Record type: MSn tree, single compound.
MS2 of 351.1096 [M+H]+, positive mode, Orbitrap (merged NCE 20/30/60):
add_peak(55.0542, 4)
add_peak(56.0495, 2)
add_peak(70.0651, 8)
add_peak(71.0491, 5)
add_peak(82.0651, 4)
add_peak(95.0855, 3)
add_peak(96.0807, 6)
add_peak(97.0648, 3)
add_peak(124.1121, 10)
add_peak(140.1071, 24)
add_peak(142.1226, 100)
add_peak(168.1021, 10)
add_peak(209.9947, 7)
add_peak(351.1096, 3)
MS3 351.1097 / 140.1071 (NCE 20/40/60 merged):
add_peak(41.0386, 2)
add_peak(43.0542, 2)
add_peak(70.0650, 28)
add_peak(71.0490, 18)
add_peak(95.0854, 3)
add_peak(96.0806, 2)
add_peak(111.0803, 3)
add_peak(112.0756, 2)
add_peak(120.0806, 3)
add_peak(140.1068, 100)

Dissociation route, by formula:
C13H18F3N4O2S+, minus C5H4F3N3OS gives C8H14NO+
From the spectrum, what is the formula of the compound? C13H17F3N4O2S. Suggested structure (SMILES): O=C(Nc1nnc(CC(F)(F)F)s1)N1CCCC1C1CCCO1.
